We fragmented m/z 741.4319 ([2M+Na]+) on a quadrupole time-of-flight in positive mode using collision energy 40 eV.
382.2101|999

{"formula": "C20H29N3O3", "precursor_ion": "C40H58N6NaO6+"}
